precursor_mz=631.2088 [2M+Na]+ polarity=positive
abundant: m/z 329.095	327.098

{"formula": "C15H17ClN4O", "instrument": "Bruker timsTOF Pro 2", "collision_energy": "20/40/60 eV combined", "ccs": "257.8"}
